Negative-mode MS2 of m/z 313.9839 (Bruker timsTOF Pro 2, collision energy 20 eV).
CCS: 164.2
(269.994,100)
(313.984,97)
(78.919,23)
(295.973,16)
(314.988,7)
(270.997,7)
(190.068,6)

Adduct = [M-H]-
Formula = C12H11BrFNO3
Fragments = 295.973 C12H8BrFNO2-, 269.994 C11H10BrFNO-, 78.919 Br-
Neutral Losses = H2O (water) to 295.973, CO2 (carbon dioxide) to 269.994
Smiles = O=C(O)C1CC1C(=O)NCc1cc(F)cc(Br)c1
